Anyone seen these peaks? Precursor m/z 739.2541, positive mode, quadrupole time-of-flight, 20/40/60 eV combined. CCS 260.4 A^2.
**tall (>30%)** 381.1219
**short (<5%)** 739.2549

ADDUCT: [2M+Na]+
FORMULA: C22H18N2O3
